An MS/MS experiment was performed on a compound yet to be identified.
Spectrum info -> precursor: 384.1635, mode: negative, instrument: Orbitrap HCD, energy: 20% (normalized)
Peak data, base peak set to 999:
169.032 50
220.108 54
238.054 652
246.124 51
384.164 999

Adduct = [M-H]-
Formula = C22H27NO3S
Smiles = CC(NC(=O)C1(c2cccc(C)c2)CCC1)c1ccc(S(=O)(=O)CC)cc1
